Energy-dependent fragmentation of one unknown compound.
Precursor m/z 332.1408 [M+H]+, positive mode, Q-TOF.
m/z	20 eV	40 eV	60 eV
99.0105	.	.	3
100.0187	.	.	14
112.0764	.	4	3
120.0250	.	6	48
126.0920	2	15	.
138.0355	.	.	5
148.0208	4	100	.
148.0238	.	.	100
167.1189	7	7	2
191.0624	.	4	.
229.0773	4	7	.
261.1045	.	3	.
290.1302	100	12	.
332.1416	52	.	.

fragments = 290.1302 C15H17FN3O2+, 148.0208 C8H3FNO+, 126.0920 C7H12NO+, 120.0250 C7H3FN+, 100.0187 C7H2N+
formula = C17H18FN3O3
smiles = CC(=O)N1CCOC2CCN(C(=O)c3ccc(F)c(C#N)c3)CC21
